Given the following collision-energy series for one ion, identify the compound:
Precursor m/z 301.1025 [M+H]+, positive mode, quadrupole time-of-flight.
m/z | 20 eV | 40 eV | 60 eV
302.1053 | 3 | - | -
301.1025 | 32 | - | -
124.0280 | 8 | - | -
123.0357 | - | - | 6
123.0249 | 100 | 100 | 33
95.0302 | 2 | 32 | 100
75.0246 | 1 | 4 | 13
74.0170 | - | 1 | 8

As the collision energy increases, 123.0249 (C7H4FO+) gives way to 95.0302 (C6H4F+) as the dominant ion.
Question: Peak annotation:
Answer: 123.0249 C7H4FO+, 95.0302 C6H4F+
Question: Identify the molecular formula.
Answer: C13H17FN2O3S
Question: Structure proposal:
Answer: C1CN(C(=O)c2ccc(F)cc2)CC1S(=O)(=O)NCC
